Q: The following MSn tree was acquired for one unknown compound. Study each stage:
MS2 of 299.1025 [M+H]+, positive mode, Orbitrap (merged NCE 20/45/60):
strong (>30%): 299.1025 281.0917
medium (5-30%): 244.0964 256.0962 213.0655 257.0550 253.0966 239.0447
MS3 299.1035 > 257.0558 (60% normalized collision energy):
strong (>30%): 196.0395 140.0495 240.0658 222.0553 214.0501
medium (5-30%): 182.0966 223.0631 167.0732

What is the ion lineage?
C16H15N2O4+ -(C3H6)-> C13H9N2O4+
Identify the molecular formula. C16H14N2O4. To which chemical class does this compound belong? Organoheterocyclic compounds > Benzopyrans > 1-benzopyrans. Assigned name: amlexanox. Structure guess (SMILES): CC(C)c1ccc2oc3nc(N)c(C(=O)O)cc3c(=O)c2c1.
